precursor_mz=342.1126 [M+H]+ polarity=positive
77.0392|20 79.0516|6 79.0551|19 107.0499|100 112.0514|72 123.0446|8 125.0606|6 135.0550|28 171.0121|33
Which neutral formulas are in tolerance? C14H19N3O5S (+2.3 ppm), C9H17ClF5N5O (+3.4 ppm), C16H16N5O2P (+3.4 ppm), C12H16FN7O2S (-5.0 ppm); 75 CHNOPSFCl formulas within 10 ppm
Molecular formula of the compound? C14H19N3O5S
Top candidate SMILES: Cc1cc(S(=O)(=O)NCCc2nc(=O)o[nH]2)ccc1OC(C)C
Instrument: Bruker timsTOF Pro 2
Which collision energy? 40 eV
CCS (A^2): 200.2
